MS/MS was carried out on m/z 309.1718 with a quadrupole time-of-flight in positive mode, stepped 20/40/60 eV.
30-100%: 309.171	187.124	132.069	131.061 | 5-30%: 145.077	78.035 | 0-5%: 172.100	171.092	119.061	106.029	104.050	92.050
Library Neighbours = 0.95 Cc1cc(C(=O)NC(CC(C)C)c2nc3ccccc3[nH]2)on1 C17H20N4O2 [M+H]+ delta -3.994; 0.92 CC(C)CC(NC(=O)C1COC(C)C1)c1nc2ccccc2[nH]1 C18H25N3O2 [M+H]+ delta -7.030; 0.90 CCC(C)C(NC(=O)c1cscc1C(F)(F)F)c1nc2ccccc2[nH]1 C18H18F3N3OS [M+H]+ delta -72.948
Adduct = [M+H]+
Formula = C18H20N4O
Fragments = 187.124 C12H15N2+, 172.100 C11H12N2+, 145.077 C9H9N2+, 132.069 C8H8N2+, 131.061 C8H7N2+, 119.061 C7H7N2+, 92.050 C6H6N+, 78.035 C5H4N+
Smiles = CC(C)CC(NC(=O)c1ccccn1)c1nc2ccccc2[nH]1
